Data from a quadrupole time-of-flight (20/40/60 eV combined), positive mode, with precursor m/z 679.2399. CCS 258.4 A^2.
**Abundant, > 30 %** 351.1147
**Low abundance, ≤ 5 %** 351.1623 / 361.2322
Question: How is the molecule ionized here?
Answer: [2M+Na]+
Question: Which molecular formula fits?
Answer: C15H21FN2O3S
